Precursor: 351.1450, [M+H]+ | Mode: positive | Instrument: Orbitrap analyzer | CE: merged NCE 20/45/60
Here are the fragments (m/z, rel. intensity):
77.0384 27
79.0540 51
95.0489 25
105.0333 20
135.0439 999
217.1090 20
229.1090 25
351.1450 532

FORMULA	C19H18N4O3
SMILES	c1(OC)cccc(-c2cc(NCc3ccc4c(c3)OCO4)nc(N)n2)c1
